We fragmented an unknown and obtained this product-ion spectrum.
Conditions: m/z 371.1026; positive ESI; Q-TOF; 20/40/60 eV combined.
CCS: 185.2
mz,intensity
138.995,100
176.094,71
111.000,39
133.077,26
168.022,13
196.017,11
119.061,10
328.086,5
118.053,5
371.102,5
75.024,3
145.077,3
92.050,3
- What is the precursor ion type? [M+H]+
- Candidate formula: C17H15ClN6O2
- Which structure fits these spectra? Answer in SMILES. Cn1nnnc1-c1cccc(NC(=O)CNC(=O)c2cccc(Cl)c2)c1
